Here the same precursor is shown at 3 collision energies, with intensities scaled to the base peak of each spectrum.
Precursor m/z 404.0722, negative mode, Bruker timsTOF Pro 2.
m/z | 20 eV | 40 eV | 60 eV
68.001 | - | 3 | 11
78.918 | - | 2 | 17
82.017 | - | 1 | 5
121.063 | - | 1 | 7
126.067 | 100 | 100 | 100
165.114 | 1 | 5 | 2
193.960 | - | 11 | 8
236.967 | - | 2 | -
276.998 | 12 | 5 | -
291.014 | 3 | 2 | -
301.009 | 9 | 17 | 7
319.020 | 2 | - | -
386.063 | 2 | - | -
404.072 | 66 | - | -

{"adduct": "[M-H]-", "fragments": "301.009 C13H10BrN4-; 276.998 C12H10BrN2O-; 193.960 C8H5BrN-; 126.067 C5H8N3O-; 78.918 Br-; 68.001 C2N2O-", "formula": "C17H20BrN5O2", "smiles": "CN(C)Cc1nc(C(C)(C)NC(=O)c2cc3ccc(Br)cc3[nH]2)no1"}
